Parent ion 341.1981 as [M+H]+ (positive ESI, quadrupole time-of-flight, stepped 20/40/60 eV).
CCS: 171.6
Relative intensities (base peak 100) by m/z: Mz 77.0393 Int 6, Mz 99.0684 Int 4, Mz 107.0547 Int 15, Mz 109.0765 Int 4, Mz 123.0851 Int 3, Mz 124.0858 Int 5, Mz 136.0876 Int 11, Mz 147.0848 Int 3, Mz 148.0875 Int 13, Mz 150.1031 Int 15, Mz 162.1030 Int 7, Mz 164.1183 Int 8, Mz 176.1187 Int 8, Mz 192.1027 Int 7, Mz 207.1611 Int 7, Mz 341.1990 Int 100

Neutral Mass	340.1899
Precursor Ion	C19H25N4O2+
Fragments	207.1611 C11H19N4+; 192.1027 C11H14NO2+; 176.1187 C10H14N3+; 164.1183 C9H14N3+; 162.1030 C9H12N3+; 150.1031 C8H12N3+; 148.0875 C8H10N3+; 136.0876 C7H10N3+
Diagnostic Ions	77.0393 = phenyl
Formula	C19H24N4O2
Rdbe	10
Groups	amide, aniline nitrogen, benzene ring
Smiles	Cc1cnc(C)c(N2CCCN(C(=O)COc3ccccc3)CC2)n1
